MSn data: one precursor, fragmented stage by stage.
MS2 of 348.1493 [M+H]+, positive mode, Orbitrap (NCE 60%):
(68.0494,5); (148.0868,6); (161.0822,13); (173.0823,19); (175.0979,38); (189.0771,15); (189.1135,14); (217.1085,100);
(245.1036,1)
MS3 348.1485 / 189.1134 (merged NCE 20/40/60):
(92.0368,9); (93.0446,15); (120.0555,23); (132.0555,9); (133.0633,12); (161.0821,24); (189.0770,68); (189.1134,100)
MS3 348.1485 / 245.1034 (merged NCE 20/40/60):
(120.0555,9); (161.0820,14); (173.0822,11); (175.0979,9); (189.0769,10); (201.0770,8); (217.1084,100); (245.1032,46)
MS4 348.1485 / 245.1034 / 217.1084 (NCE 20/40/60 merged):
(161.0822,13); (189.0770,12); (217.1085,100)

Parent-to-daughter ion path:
C16H22N5O2S+, minus C6H9NO2S gives C10H13N4+
C16H22N5O2S+, minus C4H9NS gives C12H13N4O2+, minus CO gives C11H13N4O+
FORMULA: C16H21N5O2S
SMILES: C1(C(=O)N2CCSCC2)CN(c2nccn3nc(C)cc23)CCO1
